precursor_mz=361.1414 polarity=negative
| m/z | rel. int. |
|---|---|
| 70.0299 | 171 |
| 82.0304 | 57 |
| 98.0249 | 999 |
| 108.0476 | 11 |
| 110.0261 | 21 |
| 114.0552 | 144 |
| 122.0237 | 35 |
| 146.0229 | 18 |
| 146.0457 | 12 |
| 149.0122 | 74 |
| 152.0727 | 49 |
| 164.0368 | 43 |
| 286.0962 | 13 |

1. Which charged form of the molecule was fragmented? [M-H]-
2. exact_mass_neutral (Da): 362.1478
3. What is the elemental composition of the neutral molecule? C18H22N2O6
4. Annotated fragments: 114.0552 C5H8NO2-; 98.0249 C4H4NO2-; 70.0299 C3H4NO-
5. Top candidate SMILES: COc1ccc(N2CC(C(=O)N3CCC(C(=O)O)C3)CC2=O)cc1OC
6. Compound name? 1-[1-(3,4-dimethoxyphenyl)-5-oxopyrrolidine-3-carbonyl]pyrrolidine-3-carboxylic acid
7. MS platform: Bruker timsTOF Pro 2
8. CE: 60 eV
9. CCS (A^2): 196.8
